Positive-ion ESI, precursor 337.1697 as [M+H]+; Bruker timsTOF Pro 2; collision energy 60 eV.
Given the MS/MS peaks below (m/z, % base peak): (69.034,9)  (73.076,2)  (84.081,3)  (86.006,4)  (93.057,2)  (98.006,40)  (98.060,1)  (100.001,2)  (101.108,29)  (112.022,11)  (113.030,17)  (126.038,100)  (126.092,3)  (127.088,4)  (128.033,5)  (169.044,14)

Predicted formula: C16H24N4O2S. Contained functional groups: amide; urea; thiazole. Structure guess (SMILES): CC(CNC(=O)N1CCCN(C(=O)C2CC2)CC1)c1nccs1.
